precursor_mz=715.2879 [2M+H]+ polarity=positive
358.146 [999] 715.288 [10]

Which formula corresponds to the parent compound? C17H21F2NO5. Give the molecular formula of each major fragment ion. 358.146 C17H22F2NO5+. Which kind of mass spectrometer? Bruker timsTOF Pro 2. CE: 20 eV. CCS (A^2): 248.2.
